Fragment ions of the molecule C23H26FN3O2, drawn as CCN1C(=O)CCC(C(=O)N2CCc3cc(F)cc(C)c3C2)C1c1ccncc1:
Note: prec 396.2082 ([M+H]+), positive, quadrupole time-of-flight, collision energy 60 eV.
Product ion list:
m/z (Th)	relative abundance	Ion
175.0871	100	C10H11N2O+
203.1188	39
80.0505	32
174.0742	32
147.0922	18	C9H11N2+
107.0617	18
106.0656	16	C7H8N+
130.0659	15
173.0717	15
134.0587	12	C8H8NO+
105.0454	12
93.0580	9
